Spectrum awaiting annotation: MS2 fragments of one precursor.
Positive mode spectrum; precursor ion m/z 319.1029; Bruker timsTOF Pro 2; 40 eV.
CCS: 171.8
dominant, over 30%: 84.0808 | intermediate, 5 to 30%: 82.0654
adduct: [M+H]+
formula: C14H17ClF2N2O2
smiles: c1(OC(F)F)ccc(Cl)cc1CNC(=O)C1CCCN1C
